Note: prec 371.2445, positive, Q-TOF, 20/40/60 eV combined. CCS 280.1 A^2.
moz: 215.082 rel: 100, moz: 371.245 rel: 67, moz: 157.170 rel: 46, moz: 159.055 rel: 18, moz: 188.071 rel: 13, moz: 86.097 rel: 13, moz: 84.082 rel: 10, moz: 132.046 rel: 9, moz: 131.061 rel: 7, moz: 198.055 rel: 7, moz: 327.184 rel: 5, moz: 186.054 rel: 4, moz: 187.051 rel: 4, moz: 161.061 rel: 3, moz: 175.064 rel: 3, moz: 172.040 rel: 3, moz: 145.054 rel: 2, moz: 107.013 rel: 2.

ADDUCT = [M+H]+
CANDIDATE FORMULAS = C21H30N4O2 (+0.9 ppm), C18H36F2O3S (+5.1 ppm), C15H32F2N4O4 (-5.2 ppm), C16H28F2N8 (-8.8 ppm), C26H30N2 (-9.9 ppm); 35 CHNOPSFCl formulas within 10 ppm
FORMULA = C21H30N4O2
FRAGMENTS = 327.184 C18H23N4O2+; 215.082 C12H11N2O2+; 198.055 C12H8NO2+; 159.055 C9H7N2O+; 157.170 C9H21N2+; 131.061 C8H7N2+; 86.097 C5H12N+; 84.082 C5H10N+
SMILES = CCN(CC)CC1CCN(Cc2c[nH]nc2-c2ccc3c(c2)OCCO3)C1
